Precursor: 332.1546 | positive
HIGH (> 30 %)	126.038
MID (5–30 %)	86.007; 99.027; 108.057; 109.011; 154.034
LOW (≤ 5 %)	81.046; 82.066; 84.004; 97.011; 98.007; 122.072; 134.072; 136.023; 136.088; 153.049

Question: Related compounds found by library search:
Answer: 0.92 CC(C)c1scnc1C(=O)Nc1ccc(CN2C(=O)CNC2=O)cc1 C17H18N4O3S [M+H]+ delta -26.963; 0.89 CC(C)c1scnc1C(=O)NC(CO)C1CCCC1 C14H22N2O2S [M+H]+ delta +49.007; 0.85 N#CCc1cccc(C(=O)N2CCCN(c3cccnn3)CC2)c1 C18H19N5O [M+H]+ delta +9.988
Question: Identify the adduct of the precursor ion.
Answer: [M+H]+
Question: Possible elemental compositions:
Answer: C11H25NO10 (-1.6 ppm), C16H21N5OS (+1.9 ppm), C18H19F2N3O (-6.9 ppm); 42 CHNOPSFCl formulas within 10 ppm
Question: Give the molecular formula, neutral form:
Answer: C16H21N5OS
Question: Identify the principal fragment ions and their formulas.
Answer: 154.034 C7H8NOS+, 153.049 C7H9N2S+, 136.088 C7H10N3+, 136.023 C7H6NS+, 126.038 C6H8NS+, 109.011 C6H5S+, 108.057 C5H6N3+, 86.007 C3H4NS+
Question: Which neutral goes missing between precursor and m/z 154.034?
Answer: C9H14N4
Question: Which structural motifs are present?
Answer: amide, thiazole
Question: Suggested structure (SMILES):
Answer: CC(C)c1scnc1C(=O)N1CCCN(c2cccnn2)CC1
Question: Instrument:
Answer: Bruker timsTOF Pro 2
Question: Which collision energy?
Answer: 60 eV
Question: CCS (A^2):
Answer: 172.7
